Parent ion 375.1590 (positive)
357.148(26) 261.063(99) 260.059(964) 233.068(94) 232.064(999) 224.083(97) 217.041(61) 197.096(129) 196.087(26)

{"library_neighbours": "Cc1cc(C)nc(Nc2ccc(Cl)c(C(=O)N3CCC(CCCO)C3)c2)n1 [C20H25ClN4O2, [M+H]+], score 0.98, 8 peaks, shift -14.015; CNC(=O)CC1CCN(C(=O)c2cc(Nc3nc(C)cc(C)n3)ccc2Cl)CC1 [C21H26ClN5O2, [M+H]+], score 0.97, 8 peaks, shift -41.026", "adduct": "[M+H]+", "formula": "C19H23ClN4O2", "fragments": "260.059 C13H11ClN3O+, 232.064 C12H11ClN3+, 224.083 C12H15ClNO+, 217.041 C13H10ClO+", "smiles": "Cc1cc(C)nc(Nc2ccc(Cl)c(C(=O)N3CCCC(C)(O)C3)c2)n1", "instrument": "Bruker timsTOF Pro 2", "collision_energy": "40 eV", "ccs": "189.9"}
